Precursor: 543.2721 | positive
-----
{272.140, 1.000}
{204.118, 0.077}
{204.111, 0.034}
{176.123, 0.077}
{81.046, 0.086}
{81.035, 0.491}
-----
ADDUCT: [2M+H]+
FORMULA: C15H17N3O2
NAME: 3-{[(furan-2-yl)methyl]amino}-1-(pyridin-3-yl)piperidin-2-one
SMILES: O=C1C(NCc2ccco2)CCCN1c1cccnc1
INSTRUMENT: Bruker timsTOF Pro 2
COLLISION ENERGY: 40 eV
CCS: 221.3
